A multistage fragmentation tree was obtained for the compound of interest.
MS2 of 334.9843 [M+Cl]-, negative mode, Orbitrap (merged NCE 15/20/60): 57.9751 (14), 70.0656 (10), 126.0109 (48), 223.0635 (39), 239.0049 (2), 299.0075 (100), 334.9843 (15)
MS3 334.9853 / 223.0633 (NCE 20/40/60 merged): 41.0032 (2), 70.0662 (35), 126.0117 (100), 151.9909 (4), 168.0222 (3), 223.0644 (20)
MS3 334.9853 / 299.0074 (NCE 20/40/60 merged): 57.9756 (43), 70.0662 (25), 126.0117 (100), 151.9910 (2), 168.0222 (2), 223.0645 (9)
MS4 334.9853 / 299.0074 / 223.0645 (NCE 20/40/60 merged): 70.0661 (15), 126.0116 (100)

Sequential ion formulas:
C12H13Cl2N2OS2-, minus ClH gives C12H12ClN2OS2-
FORMULA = C12H13ClN2OS2
SMILES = O=C(CCSC1=NCCS1)Nc1ccc(Cl)cc1
